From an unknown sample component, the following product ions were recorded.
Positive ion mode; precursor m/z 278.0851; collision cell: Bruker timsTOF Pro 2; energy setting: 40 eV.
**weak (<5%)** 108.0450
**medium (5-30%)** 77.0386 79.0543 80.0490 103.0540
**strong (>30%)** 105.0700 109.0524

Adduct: [M+H]+
Molecule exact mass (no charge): 277.0773
Molecular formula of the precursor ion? C14H16NO3S+
For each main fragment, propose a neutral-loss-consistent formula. 109.0524 C6H7NO+, 105.0700 C8H9+, 103.0540 C8H7+, 79.0543 C6H7+, 77.0386 C6H5+
Note: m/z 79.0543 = C6H7+
Precursor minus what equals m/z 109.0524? C8H9O2S
Are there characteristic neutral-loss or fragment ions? 77.0386 = phenyl
Molecular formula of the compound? C14H15NO3S
RDBE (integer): 8
Which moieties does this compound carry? phenol; aniline nitrogen; sulfonamide; benzene ring
Common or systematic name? N-(2-hydroxyphenyl)-2,4-dimethylbenzene-1-sulfonamide
Connectivity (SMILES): Cc1ccc(S(=O)(=O)Nc2ccccc2O)c(C)c1
